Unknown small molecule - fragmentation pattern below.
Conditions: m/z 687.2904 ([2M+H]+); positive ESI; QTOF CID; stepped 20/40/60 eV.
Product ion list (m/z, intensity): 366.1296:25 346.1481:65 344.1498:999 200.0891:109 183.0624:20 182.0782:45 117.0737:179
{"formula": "C17H23F2NO2S", "smiles": "Fc1ccc(C2OCCC2NC(=O)C(SCC)C(C)C)cc1F"}
